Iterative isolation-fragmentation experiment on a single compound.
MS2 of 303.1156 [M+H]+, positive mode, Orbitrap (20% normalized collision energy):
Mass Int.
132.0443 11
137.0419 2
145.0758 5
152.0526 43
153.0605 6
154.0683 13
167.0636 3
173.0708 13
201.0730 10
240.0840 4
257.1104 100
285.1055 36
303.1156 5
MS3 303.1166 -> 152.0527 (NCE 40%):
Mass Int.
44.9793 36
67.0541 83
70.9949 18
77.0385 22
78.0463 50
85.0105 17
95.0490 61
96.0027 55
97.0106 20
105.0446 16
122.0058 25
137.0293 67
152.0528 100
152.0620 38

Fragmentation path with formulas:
C16H19N2O2S+ -(C8H9NO2)-> C8H10NS+
What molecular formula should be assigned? C16H18N2O2S. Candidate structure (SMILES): CCc1ccc(C(C)=NNC(=O)C(O)c2ccccc2)s1. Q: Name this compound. N'-[1-(5-ethyl-2-thienyl)ethylidene]-2-hydroxy-2-phenylacetohydrazide.
